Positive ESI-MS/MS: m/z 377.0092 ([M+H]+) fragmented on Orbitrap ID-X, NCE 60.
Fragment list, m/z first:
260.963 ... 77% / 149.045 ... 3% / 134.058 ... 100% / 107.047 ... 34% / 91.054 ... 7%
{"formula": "C11H13IN4O3", "smiles": "c12ncnc(N)c1c(I)cn2C1CC(O)C(CO)O1"}
